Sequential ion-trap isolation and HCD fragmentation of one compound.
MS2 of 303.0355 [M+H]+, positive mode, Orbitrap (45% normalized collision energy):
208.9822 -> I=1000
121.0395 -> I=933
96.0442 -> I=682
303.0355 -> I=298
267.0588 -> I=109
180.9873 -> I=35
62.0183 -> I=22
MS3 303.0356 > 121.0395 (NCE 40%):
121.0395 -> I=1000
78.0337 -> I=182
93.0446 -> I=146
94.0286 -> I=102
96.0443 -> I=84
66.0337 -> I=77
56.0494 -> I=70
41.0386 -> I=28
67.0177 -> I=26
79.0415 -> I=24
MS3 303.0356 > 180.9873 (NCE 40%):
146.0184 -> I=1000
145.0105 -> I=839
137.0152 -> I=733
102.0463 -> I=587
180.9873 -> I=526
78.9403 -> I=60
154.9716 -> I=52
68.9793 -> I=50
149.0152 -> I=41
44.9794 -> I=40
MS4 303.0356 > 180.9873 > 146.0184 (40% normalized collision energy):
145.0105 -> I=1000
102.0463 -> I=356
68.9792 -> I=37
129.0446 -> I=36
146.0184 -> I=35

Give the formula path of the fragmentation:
C15H12ClN2OS+ -(C9H7ClS)-> C6H5N2O+
C15H12ClN2OS+ -(C6H6N2O)-> C9H6ClS+ -(Cl)-> C9H6S+
- What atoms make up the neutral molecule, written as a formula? C15H11ClN2OS
- Can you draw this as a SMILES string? Cc1ccc2c(Cl)c(C(=O)Nc3cccnc3)sc2c1
